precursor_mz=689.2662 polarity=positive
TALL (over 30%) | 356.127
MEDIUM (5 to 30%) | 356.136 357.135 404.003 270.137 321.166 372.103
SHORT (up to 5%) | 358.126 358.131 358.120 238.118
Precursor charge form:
[2M+Na]+
What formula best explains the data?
C18H23NO3S
What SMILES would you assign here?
C=CCN(C(=O)C1CC1c1cccc(C)c1)C1CCS(=O)(=O)C1
Which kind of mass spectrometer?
Bruker timsTOF Pro 2
Energy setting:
40 eV
CCS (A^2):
262.5
